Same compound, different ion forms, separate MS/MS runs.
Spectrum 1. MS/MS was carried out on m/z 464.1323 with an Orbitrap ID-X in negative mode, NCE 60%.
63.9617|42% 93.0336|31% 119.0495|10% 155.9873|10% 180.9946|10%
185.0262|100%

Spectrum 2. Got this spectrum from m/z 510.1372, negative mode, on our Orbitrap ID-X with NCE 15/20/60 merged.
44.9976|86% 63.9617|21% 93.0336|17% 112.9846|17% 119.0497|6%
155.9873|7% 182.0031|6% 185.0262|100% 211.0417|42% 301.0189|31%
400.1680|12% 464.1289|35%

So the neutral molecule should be 465.1396 from 464.1323 as [M-H]-; 465.1390 from 510.1372 as [M+HCOO]-.
Formula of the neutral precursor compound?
C21H27N3O5S2
Structure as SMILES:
CCOc1ccc(S(=O)(=O)C2CS(=O)(=O)CC2N2CCN(c3ccccn3)CC2)cc1
